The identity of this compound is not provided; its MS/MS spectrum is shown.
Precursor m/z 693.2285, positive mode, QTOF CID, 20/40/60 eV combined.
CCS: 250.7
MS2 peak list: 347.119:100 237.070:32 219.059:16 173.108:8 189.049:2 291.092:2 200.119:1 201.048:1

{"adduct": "[2M+H]+", "neutral_mass": "346.1100", "precursor_ion": "C32H37N8O6S2+", "fragments": "219.059 C11H11N2OS+, 173.108 C11H13N2+", "formula": "C16H18N4O3S", "rdbe": "10", "groups": "sulfone, benzene ring, imidazole", "smiles": "n1c(CS(=O)(=O)c2nccn2-c2ccc(C)cc2C)noc1CC"}
